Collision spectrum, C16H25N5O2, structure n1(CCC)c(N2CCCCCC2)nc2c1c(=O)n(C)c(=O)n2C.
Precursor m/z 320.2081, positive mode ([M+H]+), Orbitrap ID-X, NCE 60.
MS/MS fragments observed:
m/z	55.054	69.044	84.080	98.096	125.107	192.113	193.145	196.083	206.116	208.083	221.140	278.162
Abund	0.162	0.123	0.085	0.141	0.607	0.090	1.000	0.105	0.143	0.278	0.987	0.787
